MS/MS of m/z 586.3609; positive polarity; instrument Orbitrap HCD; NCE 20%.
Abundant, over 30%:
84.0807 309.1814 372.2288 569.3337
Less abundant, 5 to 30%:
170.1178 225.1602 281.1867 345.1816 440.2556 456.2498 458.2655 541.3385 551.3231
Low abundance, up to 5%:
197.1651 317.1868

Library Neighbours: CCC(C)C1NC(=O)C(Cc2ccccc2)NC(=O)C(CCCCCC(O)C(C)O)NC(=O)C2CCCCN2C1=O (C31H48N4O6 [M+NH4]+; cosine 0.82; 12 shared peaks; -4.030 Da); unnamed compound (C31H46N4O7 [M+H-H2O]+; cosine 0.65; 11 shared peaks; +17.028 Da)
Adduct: [M+NH4]+
Candidate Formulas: C26H47F3N4O4S (+0.1 ppm), C32H40N8O2 (-0.6 ppm), C31H44N4O6 (+1.7 ppm); 123 CHNOPSFCl formulas within 5 ppm
Formula: C31H44N4O6
Class: Amino acids, peptides, and analogues
Smiles: CC(C)CC1NC(=O)C(Cc2ccccc2)NC(=O)C(CCCCCC(=O)C2CO2)NC(=O)C2CCCCN2C1=O
